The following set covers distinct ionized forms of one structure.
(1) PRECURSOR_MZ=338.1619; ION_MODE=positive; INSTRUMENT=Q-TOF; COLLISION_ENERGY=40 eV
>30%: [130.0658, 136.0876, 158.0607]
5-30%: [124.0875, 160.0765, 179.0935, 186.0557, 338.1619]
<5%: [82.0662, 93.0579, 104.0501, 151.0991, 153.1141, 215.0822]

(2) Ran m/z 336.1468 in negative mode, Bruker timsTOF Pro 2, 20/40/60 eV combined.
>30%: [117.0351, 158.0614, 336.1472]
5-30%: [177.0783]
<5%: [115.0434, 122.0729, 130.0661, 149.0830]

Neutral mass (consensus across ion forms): 337.1546 from 338.1619 as [M+H]+, 337.1541 from 336.1468 as [M-H]-
1. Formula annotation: C18H19N5O2
2. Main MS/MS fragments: from the [M-H]- precursor, 177.0783 C8H9N4O-, 158.0614 C10H8NO-
3. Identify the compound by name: 4-methyl-2-phenyl-N-({5H,6H,7H,8H-[1,2,4]triazolo[4,3-a]pyridin-3-yl}methyl)-1,3-oxazole-5-carboxamide
4. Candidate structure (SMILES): n1nc2n(c1CNC(=O)c1oc(-c3ccccc3)nc1C)CCCC2
